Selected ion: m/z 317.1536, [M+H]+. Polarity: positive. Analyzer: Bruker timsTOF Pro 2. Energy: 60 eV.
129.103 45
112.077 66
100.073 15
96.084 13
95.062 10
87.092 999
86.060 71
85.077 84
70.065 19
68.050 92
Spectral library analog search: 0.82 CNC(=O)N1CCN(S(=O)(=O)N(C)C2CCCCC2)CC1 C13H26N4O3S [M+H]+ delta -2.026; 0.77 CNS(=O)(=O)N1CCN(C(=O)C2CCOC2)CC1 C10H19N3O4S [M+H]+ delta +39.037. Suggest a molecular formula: C14H24N2O4S. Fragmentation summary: 112.077 C6H10NO+, 87.092 C4H11N2+, 86.060 C4H8NO+, 85.077 C4H9N2+, 68.050 C4H6N+. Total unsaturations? 4. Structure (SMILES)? CC(=O)N1CCN(C(=O)C(C)S(=O)(=O)C2CCCC2)CC1. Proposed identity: 1-(4-acetylpiperazin-1-yl)-2-(cyclopentanesulfonyl)propan-1-one.
